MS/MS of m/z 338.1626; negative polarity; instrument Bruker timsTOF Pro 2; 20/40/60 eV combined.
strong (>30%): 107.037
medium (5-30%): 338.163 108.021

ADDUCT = [M-H]-
NEUTRAL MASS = 339.1695
FORMULA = C18H21N5O2
FRAGMENTS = 107.037 C4H3N4-
SMILES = OC1(Cc2nc(-c3ncc[nH]3)no2)CCCN(Cc2ccccc2)C1
